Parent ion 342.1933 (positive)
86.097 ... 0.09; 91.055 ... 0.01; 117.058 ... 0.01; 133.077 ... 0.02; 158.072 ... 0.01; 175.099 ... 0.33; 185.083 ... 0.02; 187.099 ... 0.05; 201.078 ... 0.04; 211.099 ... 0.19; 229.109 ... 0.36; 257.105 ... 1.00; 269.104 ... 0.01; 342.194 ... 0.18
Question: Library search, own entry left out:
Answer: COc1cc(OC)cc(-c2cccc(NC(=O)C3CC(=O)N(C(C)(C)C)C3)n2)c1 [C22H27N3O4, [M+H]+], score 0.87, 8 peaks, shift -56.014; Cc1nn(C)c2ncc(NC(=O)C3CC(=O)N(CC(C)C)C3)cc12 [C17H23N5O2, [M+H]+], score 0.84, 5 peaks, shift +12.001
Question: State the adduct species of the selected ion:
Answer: [M+H]+
Question: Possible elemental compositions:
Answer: C13H26F3N5S (-0.2 ppm), C12H29Cl2N7 (-0.4 ppm), C9H25FN9O2P (+2.2 ppm), C18H23N5O2 (+2.5 ppm), C11H28N5O5P (+9.4 ppm); 32 CHNOPSFCl formulas within 10 ppm
Question: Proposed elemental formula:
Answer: C18H23N5O2
Question: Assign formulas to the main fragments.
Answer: 257.105 C13H13N4O2+; 229.109 C12H13N4O+; 175.099 C9H11N4+
Question: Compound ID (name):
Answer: N-[5-(4-methylphenyl)-4H-1,2,4-triazol-3-yl]-1-(2-methylpropyl)-5-oxopyrrolidine-3-carboxamide
Question: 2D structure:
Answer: Cc1ccc(-c2nnc(NC(=O)C3CC(=O)N(CC(C)C)C3)[nH]2)cc1
Question: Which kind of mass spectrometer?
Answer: Bruker timsTOF Pro 2
Question: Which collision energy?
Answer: stepped 20/40/60 eV
Question: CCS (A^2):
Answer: 190.3
